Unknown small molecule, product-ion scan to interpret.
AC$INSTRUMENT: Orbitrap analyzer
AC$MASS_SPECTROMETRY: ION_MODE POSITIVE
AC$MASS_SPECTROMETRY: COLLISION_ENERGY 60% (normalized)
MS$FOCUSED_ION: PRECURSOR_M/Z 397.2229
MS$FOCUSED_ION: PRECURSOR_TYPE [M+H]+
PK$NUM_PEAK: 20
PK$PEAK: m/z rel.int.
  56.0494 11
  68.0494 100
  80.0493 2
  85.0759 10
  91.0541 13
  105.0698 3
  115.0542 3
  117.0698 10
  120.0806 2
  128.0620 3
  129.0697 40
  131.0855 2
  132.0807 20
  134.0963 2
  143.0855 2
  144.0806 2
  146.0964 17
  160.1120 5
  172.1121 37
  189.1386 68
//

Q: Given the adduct [M+H]+, what is the neutral mass? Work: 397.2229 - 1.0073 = 396.2156 Da.
Against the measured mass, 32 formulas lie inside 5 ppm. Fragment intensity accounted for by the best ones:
C20H30F2N4S -0.8 ppm, 100%
C17H29ClN8O +0.9 ppm, 100%
C22H28N4O3 -1.3 ppm, 100%
Parsimony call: C22H28N4O3 (-1.3 ppm, RDBE 11) beats C20H30F2N4S, which covers the fragments equally but needs more heteroatom kinds.
Formulas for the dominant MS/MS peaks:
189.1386 C12H17N2+, loss of C10H12N2O3
172.1121 C12H14N+, loss of C10H15N3O3
146.0964 C10H12N+, loss of C12H17N3O3
132.0807 C9H10N+, loss of C13H19N3O3
129.0697 C10H9+, loss of C12H20N4O3
91.0541 C7H7+, loss of C15H22N4O3; benzyl/tropylium
68.0494 C4H6N+, loss of C18H23N3O3
Our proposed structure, CC(C(=O)N1CCN(C(=O)c2ccco2)CC1)N1CC(N)C(c2ccccc2)C1, matches the formula C22H28N4O3.
